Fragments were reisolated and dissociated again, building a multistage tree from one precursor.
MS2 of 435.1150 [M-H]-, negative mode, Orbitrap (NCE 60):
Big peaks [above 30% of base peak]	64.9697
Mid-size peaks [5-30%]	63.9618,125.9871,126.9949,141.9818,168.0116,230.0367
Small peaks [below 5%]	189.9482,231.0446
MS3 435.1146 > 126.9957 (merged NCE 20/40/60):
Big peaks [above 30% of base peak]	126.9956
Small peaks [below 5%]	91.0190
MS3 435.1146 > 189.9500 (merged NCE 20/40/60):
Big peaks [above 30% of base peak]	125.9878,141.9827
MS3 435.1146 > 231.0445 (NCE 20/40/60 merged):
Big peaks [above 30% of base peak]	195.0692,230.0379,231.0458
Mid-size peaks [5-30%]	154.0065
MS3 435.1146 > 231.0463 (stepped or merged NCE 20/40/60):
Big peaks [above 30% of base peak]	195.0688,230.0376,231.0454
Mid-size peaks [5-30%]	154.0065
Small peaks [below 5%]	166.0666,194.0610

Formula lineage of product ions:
C21H24ClN2O4S- -(C15H20N2O3S)-> C6H4ClO-
C21H24ClN2O4S- -(C15H21N2O)-> C6H3ClO3S-
Question: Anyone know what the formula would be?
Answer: C21H25ClN2O4S
Question: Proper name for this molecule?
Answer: 4-[2-(1-azepanyl)-2-oxoethoxy]-N-benzyl-3-chlorobenzenesulfonamide
Question: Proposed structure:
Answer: O=C(COc1ccc(S(=O)(=O)NCc2ccccc2)cc1Cl)N1CCCCCC1
